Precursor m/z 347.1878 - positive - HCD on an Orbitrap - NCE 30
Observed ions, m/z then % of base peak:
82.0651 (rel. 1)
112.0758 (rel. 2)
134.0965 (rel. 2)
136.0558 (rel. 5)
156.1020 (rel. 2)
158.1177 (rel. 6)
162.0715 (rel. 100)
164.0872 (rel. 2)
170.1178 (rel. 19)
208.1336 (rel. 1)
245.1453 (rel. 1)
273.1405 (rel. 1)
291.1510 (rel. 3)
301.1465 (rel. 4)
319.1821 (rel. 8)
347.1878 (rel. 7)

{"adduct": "[M+H]+", "candidate_formulas": "C18H23FN4O2 (+0.1 ppm), C10H25ClF2N8O (-0.8 ppm), C13H26F4N4S (-2.6 ppm), C12H29Cl2FN6 (-2.8 ppm), C11H20F2N10O (+4.5 ppm); 22 CHNOPSFCl formulas within 5 ppm", "formula": "C18H23FN4O2", "precursor_ion": "C18H24FN4O2+", "fragments": "301.1465 C16H18FN4O+, 170.1178 C9H16NO2+, 158.1177 C8H16NO2+", "rdbe": "9", "smiles": "CCOC(=O)C1CCN(Cc2nnn(-c3ccc(F)cc3)c2C)CC1", "name": "ETHYL 1-{[1-(4-FLUOROPHENYL)-5-METHYL-1H-1,2,3-TRIAZOL-4-YL]METHYL}PIPERIDINE-4-CARBOXYLATE"}
